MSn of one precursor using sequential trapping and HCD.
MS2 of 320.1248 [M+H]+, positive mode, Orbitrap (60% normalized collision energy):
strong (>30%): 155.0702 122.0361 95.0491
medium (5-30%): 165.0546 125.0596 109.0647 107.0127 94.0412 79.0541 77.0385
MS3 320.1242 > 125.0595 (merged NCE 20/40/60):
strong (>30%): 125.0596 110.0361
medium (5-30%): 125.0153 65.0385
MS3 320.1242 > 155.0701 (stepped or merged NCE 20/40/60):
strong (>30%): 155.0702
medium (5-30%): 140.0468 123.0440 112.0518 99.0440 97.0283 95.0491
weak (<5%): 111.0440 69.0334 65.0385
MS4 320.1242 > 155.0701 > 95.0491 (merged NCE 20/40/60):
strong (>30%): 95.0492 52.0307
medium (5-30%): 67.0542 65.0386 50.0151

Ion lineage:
C15H18N3O5+ -(C8H9N3O3)-> C7H9O2+
formula: C15H17N3O5
smiles: COc1cc(OC)cc(C(=O)N2CCC3(C2)NC(=O)NC3=O)c1
